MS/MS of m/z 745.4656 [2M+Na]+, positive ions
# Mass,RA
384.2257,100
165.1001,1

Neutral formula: C20H31N3O3. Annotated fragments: 384.2257 C20H31N3NaO3+. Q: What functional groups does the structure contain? amide, urea, benzene ring, piperidine. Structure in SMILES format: CC(=O)NC1CCCN(C(=O)NCCOc2cccc(C(C)(C)C)c2)C1. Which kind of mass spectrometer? Bruker timsTOF Pro 2. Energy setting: stepped 20/40/60 eV. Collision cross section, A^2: 273.5.
